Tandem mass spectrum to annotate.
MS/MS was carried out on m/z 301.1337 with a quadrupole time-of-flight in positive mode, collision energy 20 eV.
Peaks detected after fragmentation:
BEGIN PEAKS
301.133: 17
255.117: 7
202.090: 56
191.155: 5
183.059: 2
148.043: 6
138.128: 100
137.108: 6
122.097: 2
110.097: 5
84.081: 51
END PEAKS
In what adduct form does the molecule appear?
[M+H]+
Anyone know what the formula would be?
C12H20N4O3S
Output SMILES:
O=S(=O)(CC1CC1)N1CCCC(n2cc(CO)nn2)C1
